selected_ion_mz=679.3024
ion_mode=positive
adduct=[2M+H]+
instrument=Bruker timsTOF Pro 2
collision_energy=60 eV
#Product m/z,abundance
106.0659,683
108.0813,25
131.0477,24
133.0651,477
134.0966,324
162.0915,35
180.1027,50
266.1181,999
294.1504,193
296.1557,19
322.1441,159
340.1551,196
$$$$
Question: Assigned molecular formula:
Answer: C20H21NO4
Question: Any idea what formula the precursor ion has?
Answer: C40H43N2O8+
Question: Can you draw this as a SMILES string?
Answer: CC(Cc1ccc(NC(=O)Cc2ccc3c(c2)CCO3)cc1)C(=O)O
